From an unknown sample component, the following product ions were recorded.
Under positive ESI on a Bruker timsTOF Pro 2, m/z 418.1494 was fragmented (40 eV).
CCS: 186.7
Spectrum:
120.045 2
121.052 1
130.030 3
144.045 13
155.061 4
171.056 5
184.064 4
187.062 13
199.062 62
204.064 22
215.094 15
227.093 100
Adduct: [M+H]+
Neutral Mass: 417.1413
Precursor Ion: C20H19F3N5O2+
Fragments: 227.093 C12H11N4O+, 204.064 C9H9F3NO+, 199.062 C10H7N4O+
Formula: C20H18F3N5O2
Rdbe: 13
Groups: aniline nitrogen; benzene ring; pyrimidine; trifluoromethyl
Smiles: CCn1c(=O)c2ccccc2n2c(CNc3ccccc3OCC(F)(F)F)nnc12
